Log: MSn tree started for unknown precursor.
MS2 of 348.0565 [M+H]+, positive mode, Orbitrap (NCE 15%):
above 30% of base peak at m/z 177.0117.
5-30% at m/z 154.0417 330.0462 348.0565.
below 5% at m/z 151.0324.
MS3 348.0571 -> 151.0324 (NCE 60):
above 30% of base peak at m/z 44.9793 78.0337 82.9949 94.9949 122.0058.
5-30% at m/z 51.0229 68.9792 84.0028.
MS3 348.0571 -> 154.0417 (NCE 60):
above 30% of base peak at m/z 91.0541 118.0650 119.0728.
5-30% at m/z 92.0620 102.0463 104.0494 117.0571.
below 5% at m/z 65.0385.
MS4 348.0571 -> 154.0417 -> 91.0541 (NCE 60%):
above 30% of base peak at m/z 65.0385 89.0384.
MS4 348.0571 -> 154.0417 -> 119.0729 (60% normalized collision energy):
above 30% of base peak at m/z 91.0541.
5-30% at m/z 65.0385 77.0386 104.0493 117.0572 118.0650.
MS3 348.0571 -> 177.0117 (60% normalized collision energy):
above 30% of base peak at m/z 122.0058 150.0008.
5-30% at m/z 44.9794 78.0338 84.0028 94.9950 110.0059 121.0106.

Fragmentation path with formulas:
C16H15ClN3O2S+ -(C9H8ClNO2)-> C7H7N2S+
C16H15ClN3O2S+ -(C8H6N2O2S)-> C8H9ClN+ -(CH2ClN)-> C7H7+
C16H15ClN3O2S+ -(C8H6N2O2S)-> C8H9ClN+ -(Cl)-> C8H9N+
C16H15ClN3O2S+ -(C8H10ClNO)-> C8H5N2OS+
FORMULA: C16H14ClN3O2S
SMILES: O=C(NCC(O)c1cccc(Cl)c1)c1cn[nH]c1-c1ccsc1
